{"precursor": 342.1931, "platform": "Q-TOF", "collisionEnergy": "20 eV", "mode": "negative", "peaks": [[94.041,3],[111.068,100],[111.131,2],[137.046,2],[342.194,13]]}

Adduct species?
[M-H]-
So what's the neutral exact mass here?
343.2008
Deduce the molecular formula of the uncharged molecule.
C18H25N5O2
Can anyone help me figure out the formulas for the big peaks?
111.068 C4H7N4-
The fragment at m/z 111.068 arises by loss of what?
C14H17NO2
Annotation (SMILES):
CC(NC(=O)NCc1ccc(OC2CCCCC2)cc1)c1nc[nH]n1
